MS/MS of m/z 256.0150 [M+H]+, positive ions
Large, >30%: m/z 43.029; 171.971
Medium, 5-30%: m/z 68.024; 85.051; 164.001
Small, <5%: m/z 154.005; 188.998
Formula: C9H7Cl2N5
Class: Halobenzenes
Groups: benzene ring; aryl chloride
Smiles: Nc1nc(N)nc(-c2cc(Cl)ccc2Cl)n1
Name: Irsogladine
Instrument: Orbitrap ID-X
Collision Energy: NCE 60
